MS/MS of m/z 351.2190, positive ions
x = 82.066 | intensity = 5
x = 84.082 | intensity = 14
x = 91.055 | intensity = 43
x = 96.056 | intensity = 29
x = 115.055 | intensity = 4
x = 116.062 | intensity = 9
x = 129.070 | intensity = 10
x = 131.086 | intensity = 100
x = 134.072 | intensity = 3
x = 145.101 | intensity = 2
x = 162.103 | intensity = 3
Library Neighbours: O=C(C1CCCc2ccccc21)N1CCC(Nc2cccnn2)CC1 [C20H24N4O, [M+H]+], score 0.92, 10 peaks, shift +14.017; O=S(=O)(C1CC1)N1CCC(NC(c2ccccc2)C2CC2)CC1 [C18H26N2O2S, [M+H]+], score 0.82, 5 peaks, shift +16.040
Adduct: [M+H]+
Candidate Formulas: C21H26N4O (+3.0 ppm), C15H28F2N4O3 (-3.5 ppm), C11H24F2N10O (+4.2 ppm), C16H32FN2O3P (-5.0 ppm), C14H23FN10 (+7.4 ppm); 27 CHNOPSFCl formulas within 10 ppm
Formula: C21H26N4O
Diagnostic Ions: 91.055 = benzyl/tropylium, 84.082 = tetrahydropyridinium (piperidine type)
Groups: amide; benzene ring; piperidine
Smiles: O=C(CC1CCCc2ccccc21)N1CCC(Nc2cccnn2)CC1
Instrument: Bruker timsTOF Pro 2
Collision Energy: 60 eV
Ccs: 179.1
